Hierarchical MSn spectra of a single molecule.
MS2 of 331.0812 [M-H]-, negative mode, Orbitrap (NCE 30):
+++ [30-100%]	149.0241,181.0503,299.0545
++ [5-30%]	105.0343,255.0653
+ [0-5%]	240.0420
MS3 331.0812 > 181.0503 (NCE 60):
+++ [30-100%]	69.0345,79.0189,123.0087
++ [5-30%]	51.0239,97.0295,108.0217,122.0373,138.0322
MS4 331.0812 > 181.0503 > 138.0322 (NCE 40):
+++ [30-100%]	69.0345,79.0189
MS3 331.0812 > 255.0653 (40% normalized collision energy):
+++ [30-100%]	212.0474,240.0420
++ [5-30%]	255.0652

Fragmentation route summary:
C17H15O7- -(C8H6O3)-> C9H9O4- -(C2H3O)-> C7H6O3-
C17H15O7- -(C2H4O3)-> C15H11O4-
1. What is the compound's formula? C17H16O7
2. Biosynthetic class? Polyketides / Aromatic polyketides
3. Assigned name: Sulochrin
4. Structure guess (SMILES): COC(=O)c1cc(O)cc(OC)c1C(=O)c1c(O)cc(C)cc1O
5. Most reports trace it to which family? Trichocomaceae
